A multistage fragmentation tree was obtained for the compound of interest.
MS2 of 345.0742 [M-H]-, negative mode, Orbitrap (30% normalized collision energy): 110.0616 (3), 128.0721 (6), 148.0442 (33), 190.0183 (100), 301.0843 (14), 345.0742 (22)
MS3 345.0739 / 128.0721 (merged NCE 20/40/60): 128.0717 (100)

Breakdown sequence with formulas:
C11H16F3N2O5S-, minus C5H6F3NO3S gives C6H10NO2-
What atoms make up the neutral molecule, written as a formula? C11H17F3N2O5S. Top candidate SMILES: O=C(O)C1CCCN(S(=O)(=O)N2CCC(O)(C(F)(F)F)C2)C1.
